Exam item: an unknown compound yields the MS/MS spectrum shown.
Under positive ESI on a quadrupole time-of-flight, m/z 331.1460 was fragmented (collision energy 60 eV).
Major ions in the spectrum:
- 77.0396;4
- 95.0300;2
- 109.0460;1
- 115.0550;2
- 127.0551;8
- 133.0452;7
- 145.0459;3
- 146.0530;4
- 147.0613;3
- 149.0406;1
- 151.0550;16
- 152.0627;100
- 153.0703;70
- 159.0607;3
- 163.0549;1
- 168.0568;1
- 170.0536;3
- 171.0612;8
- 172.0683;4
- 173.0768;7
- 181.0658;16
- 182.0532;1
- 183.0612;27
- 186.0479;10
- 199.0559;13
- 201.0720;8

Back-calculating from [M+H]+, 331.1460 - 1.0073 yields a neutral mass of 330.1387 Da.
Candidates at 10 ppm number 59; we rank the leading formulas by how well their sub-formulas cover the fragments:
C18H19FN2O3 +2.3 ppm, 100%
C16H16F2N6 -5.2 ppm, 88%
C21H18N2O2 +5.7 ppm, 77%
C11H19FN8OS +0.2 ppm, 76%
C26H18 -6.4 ppm, 72%
Note: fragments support C18H19FN2O3 best. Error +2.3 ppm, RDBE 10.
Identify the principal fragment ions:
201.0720 C13H10FO+, loss of C5H10N2O2
199.0559 C13H8FO+, loss of C5H12N2O2
186.0479 C12H7FO+, loss of C6H13N2O2
183.0612 C13H8F+, loss of C5H12N2O3
173.0768 C12H10F+, loss of C6H10N2O3
171.0612 C12H8F+, loss of C6H12N2O3
153.0703 C12H9+, loss of C6H11FN2O3
Cleavage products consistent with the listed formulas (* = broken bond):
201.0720 *Cc1ccccc1Oc1ccccc1F
199.0559 *Cc1ccccc1Oc1ccccc1F
186.0479 *c1ccccc1Oc1ccccc1F
Taken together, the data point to N-[({[2-(2-fluorophenoxy)phenyl]methyl}carbamoyl)methyl]propanamide (C18H19FN2O3; CCC(=O)NCC(=O)NCc1ccccc1Oc1ccccc1F).
